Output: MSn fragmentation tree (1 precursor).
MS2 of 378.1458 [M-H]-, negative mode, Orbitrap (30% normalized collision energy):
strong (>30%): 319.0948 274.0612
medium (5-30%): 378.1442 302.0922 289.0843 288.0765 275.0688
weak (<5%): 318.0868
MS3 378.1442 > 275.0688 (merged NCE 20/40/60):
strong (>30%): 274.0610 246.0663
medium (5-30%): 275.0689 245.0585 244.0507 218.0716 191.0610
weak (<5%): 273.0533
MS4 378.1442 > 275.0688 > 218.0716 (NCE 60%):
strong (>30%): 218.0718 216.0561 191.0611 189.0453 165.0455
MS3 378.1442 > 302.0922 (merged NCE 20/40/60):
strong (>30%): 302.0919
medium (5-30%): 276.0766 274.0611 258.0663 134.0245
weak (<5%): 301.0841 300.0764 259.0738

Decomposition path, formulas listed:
C21H20N3O4- -(C5H11O2)-> C16H9N3O2-
C21H20N3O4- -(C3H8O2)-> C18H12N3O2-
Proposed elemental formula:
C21H21N3O4
Structure, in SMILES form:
C#Cc1cccc(Nc2ncnc3cc(OCCOC)c(OCCO)cc23)c1
